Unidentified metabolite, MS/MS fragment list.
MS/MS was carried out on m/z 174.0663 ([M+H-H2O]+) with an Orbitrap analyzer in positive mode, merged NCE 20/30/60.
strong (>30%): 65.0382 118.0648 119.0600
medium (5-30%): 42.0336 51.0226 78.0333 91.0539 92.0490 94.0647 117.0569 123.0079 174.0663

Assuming [M+H-H2O]+, subtracting the adduct gives 174.0663 + 17.0033 = 191.0696 Da for the neutral.
At 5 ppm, C9H9N3O2 stands as the lone formula (error +0.6 ppm, RDBE 7).
Peak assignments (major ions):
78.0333 C5H4N+, loss of C4H4N2O
65.0382 C5H5+, loss of C4H3N3O
51.0226 C4H3+, loss of C5H5N3O
Answer: C9H9N3O2, Cn1ccc(-c2cc(C(=O)O)[nH]n2)c1
